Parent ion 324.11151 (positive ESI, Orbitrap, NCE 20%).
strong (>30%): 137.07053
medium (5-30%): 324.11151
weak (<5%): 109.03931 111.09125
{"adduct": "[M+H]+", "neutral_mass": "323.1037", "formula": "C15H18ClN3O3", "fragments": "137.07053 C7H9N2O+", "rdbe": "8", "smiles": "CCn1cc(C(=O)Nc2cc(OC)c(Cl)cc2OC)c(C)n1"}
